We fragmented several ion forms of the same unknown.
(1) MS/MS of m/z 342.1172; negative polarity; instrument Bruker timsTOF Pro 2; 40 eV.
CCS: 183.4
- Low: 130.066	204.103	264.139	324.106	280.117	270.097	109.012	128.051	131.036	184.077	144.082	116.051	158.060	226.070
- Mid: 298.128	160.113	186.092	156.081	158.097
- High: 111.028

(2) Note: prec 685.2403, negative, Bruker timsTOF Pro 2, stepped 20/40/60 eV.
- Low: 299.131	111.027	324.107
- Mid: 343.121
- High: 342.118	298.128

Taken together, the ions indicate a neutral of 343.1245 from 342.1172 as [M-H]-; 343.1238 from 685.2403 as [2M-H]-.
Which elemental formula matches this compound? C19H21NO3S
Assign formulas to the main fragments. from the [2M-H]- precursor, 342.118 C19H20NO3S-, 298.128 C18H20NOS-, 111.027 C6H7S-
Propose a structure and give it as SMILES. Cc1cc(C(=O)N2CC(CCC(=O)O)Cc3ccccc32)c(C)s1
